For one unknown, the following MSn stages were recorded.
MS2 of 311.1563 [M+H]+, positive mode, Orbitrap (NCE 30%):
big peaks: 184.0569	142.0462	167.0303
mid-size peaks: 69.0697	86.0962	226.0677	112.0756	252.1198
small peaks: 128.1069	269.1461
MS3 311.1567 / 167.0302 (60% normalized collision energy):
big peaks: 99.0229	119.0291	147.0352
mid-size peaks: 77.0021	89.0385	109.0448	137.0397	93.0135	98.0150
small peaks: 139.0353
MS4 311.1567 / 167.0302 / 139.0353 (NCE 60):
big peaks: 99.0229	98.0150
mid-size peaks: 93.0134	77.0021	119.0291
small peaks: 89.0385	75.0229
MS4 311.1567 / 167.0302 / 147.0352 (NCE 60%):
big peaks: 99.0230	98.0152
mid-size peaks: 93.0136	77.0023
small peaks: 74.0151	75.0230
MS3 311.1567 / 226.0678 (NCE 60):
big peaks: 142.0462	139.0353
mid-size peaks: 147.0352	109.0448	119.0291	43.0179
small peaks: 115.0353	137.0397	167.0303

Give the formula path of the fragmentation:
C16H21F2N2O2+, minus C7H16N2O gives C9H5F2O+, minus CO gives C8H5F2+
C16H21F2N2O2+, minus C5H11N gives C11H10F2NO2+
formula	C16H20F2N2O2
smiles	CC(=O)NC(CC(=O)NC1CCCC1)c1c(F)cccc1F
